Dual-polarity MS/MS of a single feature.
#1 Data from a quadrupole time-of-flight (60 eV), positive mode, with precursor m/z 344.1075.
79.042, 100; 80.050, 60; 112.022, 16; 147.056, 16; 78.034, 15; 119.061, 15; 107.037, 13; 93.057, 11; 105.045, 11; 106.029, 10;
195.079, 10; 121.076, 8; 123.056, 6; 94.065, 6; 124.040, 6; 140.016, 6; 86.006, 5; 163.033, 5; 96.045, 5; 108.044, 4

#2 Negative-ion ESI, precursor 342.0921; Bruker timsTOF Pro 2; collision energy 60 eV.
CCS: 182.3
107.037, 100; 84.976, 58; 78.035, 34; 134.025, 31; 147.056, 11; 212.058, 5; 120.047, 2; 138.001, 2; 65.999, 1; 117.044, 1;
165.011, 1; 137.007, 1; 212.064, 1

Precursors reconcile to 343.1002 from 344.1075 as [M+H]+; 343.0994 from 342.0921 as [M-H]-.
FORMULA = C17H17N3O3S
FRAGMENTS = from the [M-H]- precursor, 147.056 C8H7N2O-; 134.025 C7H4NO2-; 107.037 C6H5NO-; 84.976 C3HOS-; 78.035 C5H4N-
SMILES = COc1ccc(NC(=O)C2CSCN2C(=O)c2ccncc2)cc1
